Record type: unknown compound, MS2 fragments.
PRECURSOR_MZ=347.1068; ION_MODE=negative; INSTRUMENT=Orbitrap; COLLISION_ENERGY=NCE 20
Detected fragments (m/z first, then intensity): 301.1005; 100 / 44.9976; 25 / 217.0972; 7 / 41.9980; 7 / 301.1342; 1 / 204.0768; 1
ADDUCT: [M+HCOO]-
FORMULA: C16H18N2O2S
GROUPS: amide, benzene ring, thiophene
SMILES: CCc1ccc(C(=O)NCCNC(=O)c2cccs2)cc1
